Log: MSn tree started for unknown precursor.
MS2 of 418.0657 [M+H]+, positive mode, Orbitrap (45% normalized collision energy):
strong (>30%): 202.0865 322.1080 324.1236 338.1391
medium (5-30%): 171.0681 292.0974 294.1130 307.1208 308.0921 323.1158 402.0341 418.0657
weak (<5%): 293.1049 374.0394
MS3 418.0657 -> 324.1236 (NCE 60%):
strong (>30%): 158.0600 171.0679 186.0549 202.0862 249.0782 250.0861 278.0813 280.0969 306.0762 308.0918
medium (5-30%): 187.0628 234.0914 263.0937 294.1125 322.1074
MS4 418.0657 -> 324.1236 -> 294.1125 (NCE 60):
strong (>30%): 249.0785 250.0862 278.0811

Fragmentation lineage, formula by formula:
C20H21BrNO4+ -(CH3Br)-> C19H18NO4+ -(CH2O)-> C18H16NO3+
Proposed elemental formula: C20H20BrNO4
Can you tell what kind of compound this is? Isoquinolines and derivatives / Benzylisoquinolines
Write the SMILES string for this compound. COc1cc(Br)c(Cc2nccc3cc(OC)c(OC)cc23)cc1OC
Chemical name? 1-(2-bromo-4,5-dimethoxybenzyl)-6,7-dimethoxyisoquinoline
